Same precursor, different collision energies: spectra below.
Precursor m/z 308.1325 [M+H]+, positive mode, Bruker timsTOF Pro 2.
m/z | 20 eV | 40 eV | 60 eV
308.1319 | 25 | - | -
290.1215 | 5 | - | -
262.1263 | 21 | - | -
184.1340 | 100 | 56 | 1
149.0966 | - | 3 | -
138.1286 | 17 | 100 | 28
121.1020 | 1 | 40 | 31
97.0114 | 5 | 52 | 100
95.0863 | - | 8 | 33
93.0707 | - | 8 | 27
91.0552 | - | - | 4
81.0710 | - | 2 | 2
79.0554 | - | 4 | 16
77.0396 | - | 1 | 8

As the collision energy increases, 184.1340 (C10H18NO2+) gives way to 97.0114 (C5H5S+) as the dominant ion.
Which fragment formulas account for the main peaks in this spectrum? 262.1263 C15H20NOS+, 184.1340 C10H18NO2+, 138.1286 C9H16N+, 121.1020 C9H13+, 97.0114 C5H5S+, 95.0863 C7H11+, 93.0707 C7H9+, 79.0554 C6H7+. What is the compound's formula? C16H21NO3S. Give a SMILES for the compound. C1CCC2C(C1)CCC(C(=O)O)N2C(=O)Cc1ccsc1.
